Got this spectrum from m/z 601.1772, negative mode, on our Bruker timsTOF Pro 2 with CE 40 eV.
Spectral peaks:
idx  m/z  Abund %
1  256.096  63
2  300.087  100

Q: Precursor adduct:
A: [2M-H]-
Q: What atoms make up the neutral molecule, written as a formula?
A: C14H14F3NO3
Q: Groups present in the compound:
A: carboxylic acid; amide; benzene ring; piperidine; trifluoromethyl
Q: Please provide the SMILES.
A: O=C(O)C1CCCN(C(=O)c2ccc(C(F)(F)F)cc2)C1
